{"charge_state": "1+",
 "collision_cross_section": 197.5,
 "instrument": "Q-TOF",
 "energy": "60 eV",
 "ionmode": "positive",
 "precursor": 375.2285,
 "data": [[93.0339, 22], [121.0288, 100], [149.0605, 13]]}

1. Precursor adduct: [M+H]+
2. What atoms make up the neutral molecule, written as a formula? C21H30N2O4
3. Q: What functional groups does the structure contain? amide, alcohol, benzene ring, piperidine
4. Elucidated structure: OC1(CC(=O)NC2CCN(C(=O)c3ccc(OCC)cc3)CC2)CCCC1
